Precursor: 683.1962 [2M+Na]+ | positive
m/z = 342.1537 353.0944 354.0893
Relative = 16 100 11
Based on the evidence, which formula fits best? C14H19FN2O4S. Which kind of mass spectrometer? Bruker timsTOF Pro 2. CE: 40 eV. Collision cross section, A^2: 244.8.
